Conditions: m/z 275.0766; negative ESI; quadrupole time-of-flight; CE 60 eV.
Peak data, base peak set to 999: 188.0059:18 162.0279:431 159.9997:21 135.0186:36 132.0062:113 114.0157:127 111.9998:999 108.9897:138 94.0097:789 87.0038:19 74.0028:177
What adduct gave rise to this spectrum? [M-H]-. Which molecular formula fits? C10H11F3N4O2. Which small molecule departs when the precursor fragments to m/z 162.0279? C5H7NO2. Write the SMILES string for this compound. O=C(Nc1ccc(C(F)(F)F)nn1)N1CCOCC1.
